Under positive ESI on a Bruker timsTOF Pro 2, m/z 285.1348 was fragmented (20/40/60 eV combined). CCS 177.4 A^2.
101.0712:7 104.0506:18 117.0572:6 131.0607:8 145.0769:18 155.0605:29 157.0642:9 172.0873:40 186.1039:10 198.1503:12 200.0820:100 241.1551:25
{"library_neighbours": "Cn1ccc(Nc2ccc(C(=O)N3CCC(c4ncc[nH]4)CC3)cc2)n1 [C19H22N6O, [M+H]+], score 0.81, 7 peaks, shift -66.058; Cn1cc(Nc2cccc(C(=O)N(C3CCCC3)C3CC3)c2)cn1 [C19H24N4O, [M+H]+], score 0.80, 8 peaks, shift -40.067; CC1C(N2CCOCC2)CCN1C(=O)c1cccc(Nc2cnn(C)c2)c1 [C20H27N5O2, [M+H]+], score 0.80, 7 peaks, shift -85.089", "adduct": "[M+H-NH3]+", "formula": "C15H19N5O2", "rdbe": "9", "smiles": "c1(Nc2cccc(C(=O)N(C)CCC(N)=O)c2)cnn(C)c1", "name": "3-(N-methyl-1-{3-[(1-methyl-1H-pyrazol-4-yl)amino]phenyl}formamido)propanamide"}
